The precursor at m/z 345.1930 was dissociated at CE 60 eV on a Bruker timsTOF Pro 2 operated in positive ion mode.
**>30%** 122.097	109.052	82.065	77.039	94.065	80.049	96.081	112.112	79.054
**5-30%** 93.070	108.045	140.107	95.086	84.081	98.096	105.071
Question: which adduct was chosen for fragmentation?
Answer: [M+H]+
Question: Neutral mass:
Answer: 344.1848
Question: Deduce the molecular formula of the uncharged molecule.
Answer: C18H24N4O3
Question: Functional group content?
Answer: amide, secondary amine, benzene ring, piperidine
Question: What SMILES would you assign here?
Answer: Cc1noc(COc2ccc(NC(=O)CCC3CCNCC3)cc2)n1
